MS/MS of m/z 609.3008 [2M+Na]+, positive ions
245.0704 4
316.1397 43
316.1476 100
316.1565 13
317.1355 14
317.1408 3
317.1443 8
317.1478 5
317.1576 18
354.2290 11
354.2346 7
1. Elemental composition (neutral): C15H23N3OS
2. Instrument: Bruker timsTOF Pro 2
3. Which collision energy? 40 eV
4. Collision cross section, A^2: 250.8
